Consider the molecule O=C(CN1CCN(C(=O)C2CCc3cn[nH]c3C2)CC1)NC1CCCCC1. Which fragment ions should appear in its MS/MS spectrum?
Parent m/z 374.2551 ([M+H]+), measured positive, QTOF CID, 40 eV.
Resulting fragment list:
strong (>30%): 99.0918 121.0764 226.1915 247.1559
medium (5-30%): 101.1074 192.1142
weak (<5%): 70.0647 119.0596
